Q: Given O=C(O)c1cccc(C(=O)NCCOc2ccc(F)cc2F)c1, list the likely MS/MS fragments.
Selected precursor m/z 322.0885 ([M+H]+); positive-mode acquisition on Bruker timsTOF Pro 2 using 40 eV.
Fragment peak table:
149.024/100, 121.029/37, 192.066/6, 93.034/3, 65.040/2
CCS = 174.7
